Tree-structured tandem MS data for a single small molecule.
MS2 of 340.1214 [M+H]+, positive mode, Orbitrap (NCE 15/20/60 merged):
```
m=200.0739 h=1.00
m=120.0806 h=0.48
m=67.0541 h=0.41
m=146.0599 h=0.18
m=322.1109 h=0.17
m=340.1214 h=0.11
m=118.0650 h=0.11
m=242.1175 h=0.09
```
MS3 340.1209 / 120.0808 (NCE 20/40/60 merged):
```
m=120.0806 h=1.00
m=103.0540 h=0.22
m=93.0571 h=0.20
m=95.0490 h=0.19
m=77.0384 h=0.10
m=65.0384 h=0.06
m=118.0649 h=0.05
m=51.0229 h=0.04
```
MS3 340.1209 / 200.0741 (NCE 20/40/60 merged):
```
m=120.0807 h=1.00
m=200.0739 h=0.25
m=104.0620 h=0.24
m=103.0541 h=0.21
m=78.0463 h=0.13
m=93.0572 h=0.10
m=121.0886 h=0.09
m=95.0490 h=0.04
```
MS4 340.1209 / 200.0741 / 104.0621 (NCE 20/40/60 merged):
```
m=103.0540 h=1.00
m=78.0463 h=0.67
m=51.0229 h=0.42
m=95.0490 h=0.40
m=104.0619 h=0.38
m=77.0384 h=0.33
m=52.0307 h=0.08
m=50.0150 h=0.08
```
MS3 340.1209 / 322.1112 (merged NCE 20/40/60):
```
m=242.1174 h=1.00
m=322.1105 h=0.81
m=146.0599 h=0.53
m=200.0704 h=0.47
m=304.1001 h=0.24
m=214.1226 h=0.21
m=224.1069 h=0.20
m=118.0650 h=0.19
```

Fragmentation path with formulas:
C16H22NO5S+, minus C8H12O5S gives C8H10N+
C16H22NO5S+, minus C7H8O3 gives C9H14NO2S+, minus CH6NO2S gives C8H8+
C16H22NO5S+, minus H2O gives C16H20NO4S+
{"formula": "C16H21NO5S", "smiles": "CS(=O)(=O)CCc1ccc(NC(=O)C2(C(=O)O)CCCC2)cc1"}
